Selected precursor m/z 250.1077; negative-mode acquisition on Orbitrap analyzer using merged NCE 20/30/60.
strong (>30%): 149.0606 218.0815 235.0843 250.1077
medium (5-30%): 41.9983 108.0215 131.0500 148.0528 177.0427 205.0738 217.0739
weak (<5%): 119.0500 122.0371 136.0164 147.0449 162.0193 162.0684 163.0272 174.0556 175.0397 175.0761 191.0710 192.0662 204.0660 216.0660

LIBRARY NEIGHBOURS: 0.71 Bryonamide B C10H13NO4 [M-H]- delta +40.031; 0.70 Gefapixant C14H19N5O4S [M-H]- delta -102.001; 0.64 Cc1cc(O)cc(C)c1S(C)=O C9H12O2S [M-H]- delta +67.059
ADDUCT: [M-H]-
CANDIDATE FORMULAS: C8H18ClN5O2 (+0.3 ppm), C7H18N5O3P (+1.0 ppm), C11H19F2NOS (-2.3 ppm), C13H17NO4 (-3.1 ppm); 5 CHNOPSFCl formulas within 5 ppm
FORMULA: C13H17NO4
PRECURSOR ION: C13H16NO4-
NEUTRAL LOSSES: CH3 (a methyl radical) to 235.0843, CH4O (methanol) to 218.0815
CLASS: Benzoic acids and derivatives
SMILES: C=CCc1cc(OC)c(O)c(C(=O)NCCO)c1
NAME: Alibendol
